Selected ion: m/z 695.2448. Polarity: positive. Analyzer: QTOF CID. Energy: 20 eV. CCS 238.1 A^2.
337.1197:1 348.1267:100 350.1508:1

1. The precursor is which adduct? [2M+H]+
2. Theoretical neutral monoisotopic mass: 347.1191
3. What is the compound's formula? C18H21NO4S
